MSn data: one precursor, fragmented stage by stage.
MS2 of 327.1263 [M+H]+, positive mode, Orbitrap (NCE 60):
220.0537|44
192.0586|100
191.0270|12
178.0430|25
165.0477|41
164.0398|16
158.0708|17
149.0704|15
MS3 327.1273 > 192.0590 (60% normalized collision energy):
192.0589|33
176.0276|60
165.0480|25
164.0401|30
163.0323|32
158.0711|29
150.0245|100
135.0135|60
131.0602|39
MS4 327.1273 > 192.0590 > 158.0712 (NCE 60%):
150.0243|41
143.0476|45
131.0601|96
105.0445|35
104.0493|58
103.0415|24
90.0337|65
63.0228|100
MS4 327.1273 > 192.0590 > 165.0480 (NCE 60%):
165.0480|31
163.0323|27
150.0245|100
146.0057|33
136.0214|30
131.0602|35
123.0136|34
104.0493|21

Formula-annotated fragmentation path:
C17H19N4OS+ -(C8H9NO)-> C9H10N3S+ -(H2S)-> C9H8N3+
C17H19N4OS+ -(C8H9NO)-> C9H10N3S+ -(CHN)-> C8H9N2S+
formula	C17H18N4OS
smiles	CN(C)c1ccnc2sc(C(=O)NCc3ccccc3)c(N)c12
